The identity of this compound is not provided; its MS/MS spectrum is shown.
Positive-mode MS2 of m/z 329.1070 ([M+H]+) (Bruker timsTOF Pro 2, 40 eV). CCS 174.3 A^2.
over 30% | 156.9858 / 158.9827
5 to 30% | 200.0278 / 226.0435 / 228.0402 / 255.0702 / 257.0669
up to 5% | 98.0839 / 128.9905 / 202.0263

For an [M+H]+ ion, the uncharged species has mass 329.1070 - 1.0073 = 328.0997 Da.
Taking C15H18ClFN2O3 from the 69 candidates at 10 ppm (+2.2 ppm error, RDBE 7).
Top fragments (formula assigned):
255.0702 C12H13ClFN2O+, loss of C3H6O2 (methyl acetate or propionic acid)
226.0435 C11H10ClFNO+, loss of C4H9NO2
200.0278 C9H8ClFNO+, loss of C6H11NO2
156.9858 C7H3ClFO+, loss of C8H16N2O2
Formula C15H18ClFN2O3 - structure COC(=O)CCN1CCN(C(=O)c2c(F)cccc2Cl)CC1.
